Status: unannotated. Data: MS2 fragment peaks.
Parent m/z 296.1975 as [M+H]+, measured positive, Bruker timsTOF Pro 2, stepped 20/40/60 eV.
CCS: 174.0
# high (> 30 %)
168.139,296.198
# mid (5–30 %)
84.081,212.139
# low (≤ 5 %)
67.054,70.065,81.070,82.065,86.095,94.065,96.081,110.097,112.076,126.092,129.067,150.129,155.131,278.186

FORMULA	C15H25N3O3
SMILES	N1(CC(=O)N2CCNC(=O)C2)CC(C)(C)OC2CCCC21
NAME	4-{2-[(4aR,7aR)-2,2-dimethyl-octahydrocyclopenta[b][1,4]oxazin-4-yl]acetyl}piperazin-2-one
